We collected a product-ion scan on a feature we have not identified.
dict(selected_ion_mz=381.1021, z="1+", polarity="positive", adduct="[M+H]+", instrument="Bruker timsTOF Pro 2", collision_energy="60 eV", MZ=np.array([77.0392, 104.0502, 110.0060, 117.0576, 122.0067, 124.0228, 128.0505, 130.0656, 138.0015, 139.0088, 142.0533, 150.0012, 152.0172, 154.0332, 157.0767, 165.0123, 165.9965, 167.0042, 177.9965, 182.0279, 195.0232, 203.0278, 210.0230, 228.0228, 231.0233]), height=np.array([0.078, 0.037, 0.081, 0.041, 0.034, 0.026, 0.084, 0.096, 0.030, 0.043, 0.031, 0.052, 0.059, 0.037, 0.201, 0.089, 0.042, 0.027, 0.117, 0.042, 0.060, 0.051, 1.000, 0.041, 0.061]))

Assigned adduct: [M+H]+. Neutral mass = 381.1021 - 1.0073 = 380.0948 Da.
Mass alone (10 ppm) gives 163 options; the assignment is C19H16N4O3S, error +1.3 ppm, RDBE 14.
Top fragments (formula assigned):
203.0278 C10H7N2OS+, loss of C9H10N2O2
177.9965 C8H4NO2S+, loss of C11H13N3O
165.0123 C7H5N2OS+, loss of C12H12N2O2
157.0767 C10H9N2+, loss of C9H8N2O3S
150.0012 C7H4NOS+, loss of C12H13N3O2
128.0505 C9H6N+, loss of C10H11N3O3S
77.0392 C6H5+, loss of C13H12N4O3S; phenyl
Annotation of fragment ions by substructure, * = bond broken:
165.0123 *c1nc2sc(*)c(C)c2c(=O)[nH]1
157.0767 *Cc1cnn(-c2ccccc2)c1
77.0392 *c1ccccc1
Assigned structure COC(=O)c1sc2nc(Cc3cnn(-c4ccccc4)c3)[nH]c(=O)c2c1C; molecular formula C19H16N4O3S.
